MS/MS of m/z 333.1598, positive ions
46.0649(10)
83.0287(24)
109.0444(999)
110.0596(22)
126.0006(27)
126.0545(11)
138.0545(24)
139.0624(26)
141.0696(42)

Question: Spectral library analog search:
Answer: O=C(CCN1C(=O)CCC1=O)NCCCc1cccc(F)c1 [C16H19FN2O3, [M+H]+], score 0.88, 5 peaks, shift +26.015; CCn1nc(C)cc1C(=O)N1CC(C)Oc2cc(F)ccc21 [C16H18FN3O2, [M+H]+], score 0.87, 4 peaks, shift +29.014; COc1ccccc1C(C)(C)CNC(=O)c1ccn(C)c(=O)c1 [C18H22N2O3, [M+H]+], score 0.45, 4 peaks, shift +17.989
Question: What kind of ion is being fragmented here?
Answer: [M+H]+
Question: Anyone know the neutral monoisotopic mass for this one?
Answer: 332.1536
Question: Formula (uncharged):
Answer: C18H21FN2O3
Question: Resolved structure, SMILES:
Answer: Cc1cc(=O)c(OCc2ccccc2F)cn1CC(=O)NC(C)C
Question: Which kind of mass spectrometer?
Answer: Orbitrap ID-X
Question: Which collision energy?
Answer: NCE 60
